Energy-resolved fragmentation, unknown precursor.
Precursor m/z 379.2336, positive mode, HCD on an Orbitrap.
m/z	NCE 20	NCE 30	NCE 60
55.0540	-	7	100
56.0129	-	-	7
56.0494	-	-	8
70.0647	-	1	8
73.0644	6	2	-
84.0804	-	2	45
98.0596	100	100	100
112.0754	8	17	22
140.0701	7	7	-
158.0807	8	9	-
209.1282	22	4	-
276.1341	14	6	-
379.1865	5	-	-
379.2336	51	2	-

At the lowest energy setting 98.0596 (C5H8NO+) is the base peak; at the highest, 55.0540 (C4H7+) is.
{"adduct": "[M+H]+", "fragments": "276.1341 C14H18N3O3+; 209.1282 C11H17N2O2+; 112.0754 C6H10NO+; 98.0596 C5H8NO+; 84.0804 C5H10N+; 55.0540 C4H7+", "formula": "C19H30N4O4", "smiles": "COCC1(c2noc(C3CCN(C(=O)N4CCCC4)CC3)n2)CCOCC1"}
